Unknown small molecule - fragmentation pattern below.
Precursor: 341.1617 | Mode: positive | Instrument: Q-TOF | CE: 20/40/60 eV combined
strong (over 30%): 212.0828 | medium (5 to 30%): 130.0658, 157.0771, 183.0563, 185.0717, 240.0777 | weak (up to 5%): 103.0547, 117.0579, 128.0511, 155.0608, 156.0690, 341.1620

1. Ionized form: [M+H]+
2. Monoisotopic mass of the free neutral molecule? 340.1535
3. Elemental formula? C18H20N4O3
4. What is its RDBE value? 11
5. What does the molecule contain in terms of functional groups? amide, lactam, alcohol, benzene ring, pyrazole
6. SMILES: O=C(CN1Cc2c(cnn2-c2ccccc2)C1=O)NC1CC(CO)C1
7. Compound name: 2-{4-oxo-1-phenyl-1H,4H,5H,6H-pyrrolo[3,4-c]pyrazol-5-yl}-N-[(1s,3s)-3-(hydroxymethyl)cyclobutyl]acetamide
